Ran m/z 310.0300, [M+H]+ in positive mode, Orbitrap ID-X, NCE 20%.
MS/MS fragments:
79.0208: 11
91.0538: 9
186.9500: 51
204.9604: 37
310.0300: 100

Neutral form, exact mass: 309.0225. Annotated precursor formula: C11H13BrN5O+. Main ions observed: 186.9500 C5H4BrN2O+. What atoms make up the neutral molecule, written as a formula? C11H12BrN5O. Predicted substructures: amide, pyrazole, pyrimidine, aryl bromide. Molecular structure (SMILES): Cc1cc(C)nc(NC(=O)c2nn(C)cc2Br)n1.
